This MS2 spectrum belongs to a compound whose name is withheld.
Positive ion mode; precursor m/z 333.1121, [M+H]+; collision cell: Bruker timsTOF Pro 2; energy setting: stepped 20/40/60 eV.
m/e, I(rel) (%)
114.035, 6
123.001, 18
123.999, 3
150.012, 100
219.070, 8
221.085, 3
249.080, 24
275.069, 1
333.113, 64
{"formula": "C16H17ClN4O2", "smiles": "Cc1noc(C2CN(Cc3ccc(C#N)cc3Cl)CC(C)O2)n1"}
